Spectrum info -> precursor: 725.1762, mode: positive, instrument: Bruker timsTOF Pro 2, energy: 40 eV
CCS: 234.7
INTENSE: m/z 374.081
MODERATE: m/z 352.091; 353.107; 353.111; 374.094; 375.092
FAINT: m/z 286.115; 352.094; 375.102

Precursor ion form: [2M+Na]+. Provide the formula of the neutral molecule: C15H12F3N5O2.
